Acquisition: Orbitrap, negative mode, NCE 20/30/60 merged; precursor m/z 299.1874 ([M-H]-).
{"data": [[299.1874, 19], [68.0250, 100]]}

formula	C17H24N4O
fragments	68.0250 C2H2N3-
smiles	CCCc1ccc(C(=O)NC(Cn2ccnn2)C(C)C)cc1
